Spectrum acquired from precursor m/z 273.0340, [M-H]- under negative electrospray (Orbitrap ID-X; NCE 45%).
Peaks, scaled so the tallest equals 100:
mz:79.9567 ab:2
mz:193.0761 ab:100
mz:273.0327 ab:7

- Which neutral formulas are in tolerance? C13H10N2O3S (+0.2 ppm), C6H16ClN4O2PS (-2.7 ppm), C8H11ClN6OS (+3.4 ppm); 24 CHNOPSFCl formulas within 5 ppm
- What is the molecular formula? C13H10N2O3S
- Predicted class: Benzimidazoles / Phenylbenzimidazoles
- Notes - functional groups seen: sulfonic acid, benzene ring, imidazole
- Which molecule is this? Ensulizole
- Compound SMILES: O=S(=O)(O)c1ccc2nc(-c3ccccc3)[nH]c2c1
